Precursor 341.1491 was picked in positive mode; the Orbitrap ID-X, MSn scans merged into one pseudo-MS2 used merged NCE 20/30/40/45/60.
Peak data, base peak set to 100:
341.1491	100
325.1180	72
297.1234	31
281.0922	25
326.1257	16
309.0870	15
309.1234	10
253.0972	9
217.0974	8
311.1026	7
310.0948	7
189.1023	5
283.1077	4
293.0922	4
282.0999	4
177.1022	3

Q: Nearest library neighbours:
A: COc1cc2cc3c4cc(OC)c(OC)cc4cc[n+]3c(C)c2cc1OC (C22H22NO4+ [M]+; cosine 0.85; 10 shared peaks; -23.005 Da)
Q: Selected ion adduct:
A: [M+H]+
Q: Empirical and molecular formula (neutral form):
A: C19H20N2O4
Q: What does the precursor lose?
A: CH3 (a methyl radical) to 326.1257, CH4O (methanol) to 309.1234
Q: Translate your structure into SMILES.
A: COc1cc(N)c(-c2ccc3cc(OC)c(OC)cc3n2)cc1OC
